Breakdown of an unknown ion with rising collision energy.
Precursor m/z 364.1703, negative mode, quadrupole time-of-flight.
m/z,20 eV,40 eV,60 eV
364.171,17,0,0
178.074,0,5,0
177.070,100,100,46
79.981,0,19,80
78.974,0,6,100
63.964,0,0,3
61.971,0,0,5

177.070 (C6H13N2O2S-) is most intense at low collision energy but is overtaken by 78.974 (HNO2S-) at high collision energy.
Question: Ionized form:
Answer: [M-H]-
Question: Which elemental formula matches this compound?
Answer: C18H27N3O3S
Question: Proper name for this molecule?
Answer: 4-(sulfamoylmethyl)-N-[(1,2,3,4-tetrahydronaphthalen-1-yl)methyl]piperidine-1-carboxamide
Question: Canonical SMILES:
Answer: NS(=O)(=O)CC1CCN(C(=O)NCC2CCCc3ccccc32)CC1
